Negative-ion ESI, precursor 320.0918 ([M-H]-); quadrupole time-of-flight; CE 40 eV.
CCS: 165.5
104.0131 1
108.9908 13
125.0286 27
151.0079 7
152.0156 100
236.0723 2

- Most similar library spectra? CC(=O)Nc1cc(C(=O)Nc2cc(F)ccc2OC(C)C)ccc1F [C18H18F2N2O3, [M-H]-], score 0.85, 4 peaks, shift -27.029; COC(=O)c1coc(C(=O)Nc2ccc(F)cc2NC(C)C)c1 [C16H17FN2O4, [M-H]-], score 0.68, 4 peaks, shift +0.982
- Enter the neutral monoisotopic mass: 321.0988
- Possible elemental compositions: C14H15F4NO3 (+0.8 ppm), C11H20Cl2F3N3 (+1.4 ppm), C10H22F2NO4PS (+4.8 ppm); 61 CHNOPSFCl formulas within 10 ppm
- Molecular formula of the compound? C14H15F4NO3
- Fragment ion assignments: 152.0156 C7H3FNO2-; 151.0079 C7H2FNO2-; 125.0286 C6H4FNO-; 108.9908 C3F3O-
- Ring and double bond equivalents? 6
- SMILES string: O=C(CC(F)(F)F)Nc1cc(F)ccc1OCC1CCCO1
